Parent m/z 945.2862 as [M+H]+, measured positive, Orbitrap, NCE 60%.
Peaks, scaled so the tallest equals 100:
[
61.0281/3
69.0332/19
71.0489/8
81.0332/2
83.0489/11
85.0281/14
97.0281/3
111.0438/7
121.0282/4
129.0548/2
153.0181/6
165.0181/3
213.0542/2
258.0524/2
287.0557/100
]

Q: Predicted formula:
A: C41H52O25
Q: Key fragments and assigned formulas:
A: 111.0438 C6H7O2+, 85.0281 C4H5O2+, 83.0489 C5H7O+, 71.0489 C4H7O+, 69.0332 C4H5O+
Q: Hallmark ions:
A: 153.0181 = flavonoid A-ring RDA ion (1,3A+)
Q: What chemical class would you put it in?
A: Flavonoids / Flavonoid glycosides
Q: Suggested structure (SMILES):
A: CC(=O)OC1C(C)OC(OC2C(Oc3c(-c4ccc(O)cc4)oc4cc(OC5OC(CO)C(O)C(O)C5O)cc(O)c4c3=O)OC(COC3OC(C)C(O)C(O)C3O)C(O)C2O)C(O)C1O
